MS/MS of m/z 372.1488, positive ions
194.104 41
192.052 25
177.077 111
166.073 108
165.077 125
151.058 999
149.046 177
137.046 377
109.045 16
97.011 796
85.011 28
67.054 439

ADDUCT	[M+H]+
CANDIDATE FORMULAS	C18H21N5O2S (-0.2 ppm), C18H18F5N3 (-1.5 ppm), C15H19F6N3O (-4.6 ppm), C11H23F5N3O3P (+4.9 ppm); 37 CHNOPSFCl formulas within 5 ppm
FORMULA	C18H21N5O2S
SMILES	CCOc1nccn2c(CNC(=O)C3(c4cccs4)CCCC3)nnc12
INSTRUMENT	Orbitrap ID-X
COLLISION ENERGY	NCE 60
